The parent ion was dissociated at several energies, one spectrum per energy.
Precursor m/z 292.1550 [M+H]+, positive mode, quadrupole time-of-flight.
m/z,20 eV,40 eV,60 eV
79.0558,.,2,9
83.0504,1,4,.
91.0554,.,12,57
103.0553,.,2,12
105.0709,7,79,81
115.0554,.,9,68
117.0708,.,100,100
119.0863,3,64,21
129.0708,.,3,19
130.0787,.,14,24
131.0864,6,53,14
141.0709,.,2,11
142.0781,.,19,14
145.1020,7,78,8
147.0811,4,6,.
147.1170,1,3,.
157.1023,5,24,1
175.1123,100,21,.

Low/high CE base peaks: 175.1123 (C12H15O+) / 117.0708 (C9H9+).
fragments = 175.1123 C12H15O+; 157.1023 C12H13+; 145.1020 C11H13+; 142.0781 C11H10+; 141.0709 C11H9+; 131.0864 C10H11+; 130.0787 C10H10+; 129.0708 C10H9+
formula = C16H21NO4
smiles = Cc1ccc(C2(C(=O)N(C)CC(=O)O)CCOCC2)cc1
